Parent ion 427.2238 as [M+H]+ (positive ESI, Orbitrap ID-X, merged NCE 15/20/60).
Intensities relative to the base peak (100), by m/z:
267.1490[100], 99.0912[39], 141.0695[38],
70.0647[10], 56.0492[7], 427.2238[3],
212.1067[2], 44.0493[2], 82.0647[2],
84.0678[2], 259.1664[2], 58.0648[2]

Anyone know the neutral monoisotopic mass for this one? 426.2168
Report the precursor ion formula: C25H27N6O+
Product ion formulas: 267.1490 C17H19N2O+; 141.0695 C11H9+; 99.0912 C5H11N2+; 70.0647 C4H8N+; 56.0492 C3H6N+
Can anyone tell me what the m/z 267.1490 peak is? C17H19N2O+
For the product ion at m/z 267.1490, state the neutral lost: C8H8N4
Which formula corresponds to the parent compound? C25H26N6O
Total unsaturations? 16
What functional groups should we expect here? amide, tertiary amine, benzene ring, piperazine
Assigned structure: Cc1ccc(-n2nnnc2CN2CCN(C(=O)Cc3cccc4ccccc34)CC2)cc1
